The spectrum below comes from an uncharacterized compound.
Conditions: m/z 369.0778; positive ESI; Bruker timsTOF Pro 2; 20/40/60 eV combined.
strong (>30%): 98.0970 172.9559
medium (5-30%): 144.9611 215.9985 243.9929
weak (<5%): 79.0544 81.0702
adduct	[M+H-NH3]+
formula	C17H21Cl2N3O3
smiles	CC(NC(=O)c1cccc(Cl)c1Cl)C(=O)NC1(C(N)=O)CCCCC1
